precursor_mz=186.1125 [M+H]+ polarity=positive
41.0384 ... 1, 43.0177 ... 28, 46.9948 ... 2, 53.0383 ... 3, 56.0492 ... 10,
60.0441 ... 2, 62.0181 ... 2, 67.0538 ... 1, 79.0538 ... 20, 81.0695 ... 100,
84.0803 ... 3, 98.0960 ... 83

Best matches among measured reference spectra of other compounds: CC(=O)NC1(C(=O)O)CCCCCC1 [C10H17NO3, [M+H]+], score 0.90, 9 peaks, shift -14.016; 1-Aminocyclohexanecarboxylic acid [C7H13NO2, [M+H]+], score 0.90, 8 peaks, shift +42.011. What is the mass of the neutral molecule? 185.1052. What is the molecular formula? C9H15NO3. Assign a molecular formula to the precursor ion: C9H16NO3+. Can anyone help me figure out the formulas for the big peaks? 98.0960 C6H12N+; 84.0803 C5H10N+; 81.0695 C6H9+; 79.0538 C6H7+; 56.0492 C3H6N+; 53.0383 C4H5+; 43.0177 C2H3O+. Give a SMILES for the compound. CC(=O)NC(C(=O)O)C1CCCC1. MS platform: Orbitrap ID-X. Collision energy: NCE 60%.
